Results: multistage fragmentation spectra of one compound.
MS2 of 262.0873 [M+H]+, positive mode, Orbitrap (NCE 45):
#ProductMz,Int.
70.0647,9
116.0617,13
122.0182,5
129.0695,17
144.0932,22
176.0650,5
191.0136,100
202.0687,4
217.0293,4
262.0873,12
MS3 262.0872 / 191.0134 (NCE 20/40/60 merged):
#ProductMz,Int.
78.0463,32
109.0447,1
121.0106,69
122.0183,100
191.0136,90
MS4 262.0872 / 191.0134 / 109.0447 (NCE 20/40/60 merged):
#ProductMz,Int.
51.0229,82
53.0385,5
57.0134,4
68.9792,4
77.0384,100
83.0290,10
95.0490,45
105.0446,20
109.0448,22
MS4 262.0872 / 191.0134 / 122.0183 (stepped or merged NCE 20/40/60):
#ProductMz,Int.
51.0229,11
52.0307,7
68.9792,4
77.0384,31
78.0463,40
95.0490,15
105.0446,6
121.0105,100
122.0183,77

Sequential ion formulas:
C12H15F3NS+, minus C4H9N gives C8H6F3S+, minus CF3 gives C7H6S+
{"formula": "C12H14F3NS", "smiles": "FC(F)(F)Sc1ccc(C2CCCNC2)cc1", "name": "3-[4-[(Trifluoromethyl)thio]phenyl]piperidine"}
